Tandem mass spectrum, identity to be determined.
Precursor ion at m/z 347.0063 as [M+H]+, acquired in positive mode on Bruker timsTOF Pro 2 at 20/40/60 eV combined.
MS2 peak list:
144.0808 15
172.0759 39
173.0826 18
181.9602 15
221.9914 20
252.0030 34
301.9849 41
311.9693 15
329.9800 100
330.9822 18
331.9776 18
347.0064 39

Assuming [M+H]+, subtracting the adduct gives 347.0063 - 1.0073 = 345.9990 Da for the neutral.
Allowing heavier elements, C12H15BrN2O3S fits at +1.0 ppm (RDBE 6).
Interpretation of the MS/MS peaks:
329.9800 C12H13BrNO3S+, loss of ammonia (H3N)
311.9693 C12H11BrNO2S+, loss of H5NO
301.9849 C11H13BrNO2S+, loss of formamide (or NH3 + CO) (CH3NO)
252.0030 C11H11BrNO+, loss of CH5NO2S
221.9914 C10H9BrN+, loss of C2H7NO3S
181.9602 C7H5BrN+, loss of C5H11NO3S
172.0759 C11H10NO+, loss of CH6BrNO2S
ID: CS(=O)(=O)c1cccc(Br)c1N1CCC(C(N)=O)C1  FORMULA: C12H15BrN2O3S
